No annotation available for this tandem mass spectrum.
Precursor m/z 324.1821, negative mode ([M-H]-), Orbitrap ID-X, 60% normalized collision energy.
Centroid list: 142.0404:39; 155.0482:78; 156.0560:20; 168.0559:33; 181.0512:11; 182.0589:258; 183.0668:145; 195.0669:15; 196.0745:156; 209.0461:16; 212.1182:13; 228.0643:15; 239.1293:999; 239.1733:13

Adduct [M-H]- -> M = 324.1821 + 1.0073 = 325.1894 Da
At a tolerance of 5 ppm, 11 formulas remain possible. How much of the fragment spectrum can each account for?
C13H23F4N5 +1.3 ppm, 83%
C14H28FNO6 -2.1 ppm, 88%
C18H23N5O -2.7 ppm, 98%
Fragment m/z 168.0559 (C10H6N3-) is derivable from C18H23N5O only; C14H28FNO6 lacks the atoms for it.
Looks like C18H23N5O is the answer: fragments fit, -2.7 ppm, RDBE 10.
Fragment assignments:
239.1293 C14H15N4-, loss of C4H7NO
196.0745 C11H8N4-, loss of C7H14NO
183.0668 C10H7N4-, loss of C8H15NO
182.0589 C10H6N4-, loss of C8H16NO
168.0559 C10H6N3-, loss of C8H16N2O
Solution: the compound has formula C18H23N5O and SMILES CCCNC(=O)c1c(N)n(CC(C)C)c2nc3ccccc3nc12.
